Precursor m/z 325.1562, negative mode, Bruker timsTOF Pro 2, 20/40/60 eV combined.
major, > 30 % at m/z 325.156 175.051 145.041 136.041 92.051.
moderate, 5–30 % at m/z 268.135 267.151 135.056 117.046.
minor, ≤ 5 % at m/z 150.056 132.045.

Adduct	[M-H]-
Formula	C19H22N2O3
Fragments	268.135 C17H18NO2-, 175.051 C9H7N2O2-, 145.041 C8H5N2O-, 136.041 C7H6NO2-, 92.051 C6H6N-
Smiles	CCC(CNC(=O)c1ccccc1OCC(N)=O)c1ccccc1
